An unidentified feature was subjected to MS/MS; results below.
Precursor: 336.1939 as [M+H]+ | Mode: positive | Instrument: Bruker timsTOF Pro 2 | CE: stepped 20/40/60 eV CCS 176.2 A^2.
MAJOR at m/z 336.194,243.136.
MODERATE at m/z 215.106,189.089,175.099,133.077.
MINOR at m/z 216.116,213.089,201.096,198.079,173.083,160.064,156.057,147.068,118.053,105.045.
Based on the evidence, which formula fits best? C18H21N7. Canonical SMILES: Nc1nc(N2CCCC(Nc3ccccc3)C2)cc(-n2cccn2)n1.
